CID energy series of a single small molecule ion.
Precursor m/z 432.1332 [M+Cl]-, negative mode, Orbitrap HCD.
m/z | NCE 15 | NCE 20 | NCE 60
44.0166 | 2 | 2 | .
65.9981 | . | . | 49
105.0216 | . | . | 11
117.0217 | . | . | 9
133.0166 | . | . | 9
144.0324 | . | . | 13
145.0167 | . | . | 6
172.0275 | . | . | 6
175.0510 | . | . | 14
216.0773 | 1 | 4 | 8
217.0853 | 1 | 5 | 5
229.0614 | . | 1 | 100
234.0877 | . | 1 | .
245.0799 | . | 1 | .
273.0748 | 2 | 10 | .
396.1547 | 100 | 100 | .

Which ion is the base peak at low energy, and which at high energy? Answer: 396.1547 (C21H22N3O5-) and 229.0614 (C12H9N2O3-), respectively.
FRAGMENTS: 396.1547 C21H22N3O5-; 229.0614 C12H9N2O3-; 175.0510 C9H7N2O2-; 65.9981 C3NO-
FORMULA: C21H23N3O5
NAME: Navarixin
SMILES: CCC(Nc1c(Nc2cccc(C(=O)N(C)C)c2O)c(=O)c1=O)c1ccc(C)o1
